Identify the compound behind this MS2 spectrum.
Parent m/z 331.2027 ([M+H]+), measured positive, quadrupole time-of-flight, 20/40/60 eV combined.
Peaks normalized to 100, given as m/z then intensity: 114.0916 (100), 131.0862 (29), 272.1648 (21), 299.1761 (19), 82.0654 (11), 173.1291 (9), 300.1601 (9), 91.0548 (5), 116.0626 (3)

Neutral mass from [M+H]+: 331.2027 - 1.0073 = 330.1954 Da.
Note: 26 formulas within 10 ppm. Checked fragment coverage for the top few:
C19H26N2O3 +3.3 ppm, 100%
C13H27N6O2P +6.4 ppm, 100%
C12H23FN8O2 +7.9 ppm, 100%
Candidate C19H26N2O3 preferred (+3.3 ppm, RDBE 8); candidates such as C13H27N6O2P achieve the same coverage only with more heteroatom kinds.
Peak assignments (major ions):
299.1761 C18H23N2O2+, loss of methanol (CH4O)
272.1648 C17H22NO2+, loss of C2H5NO
131.0862 C10H11+, loss of C9H16N2O3
114.0916 C6H12NO+, loss of C13H15NO2
82.0654 C5H8N+, loss of C14H19NO3
Possible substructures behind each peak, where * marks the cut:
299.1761 *CC1(C(=O)NC)CCCN1C(=O)Cc1ccc2c(c1)CCC2
272.1648 *C1(COC)CCCN1C(=O)Cc1ccc2c(c1)CCC2
131.0862 *Cc1ccc2c(c1)CCC2
114.0916 *N1CCCC1(*)COC
Annotation: CNC(=O)C1(COC)CCCN1C(=O)Cc1ccc2c(c1)CCC2, C19H26N2O3
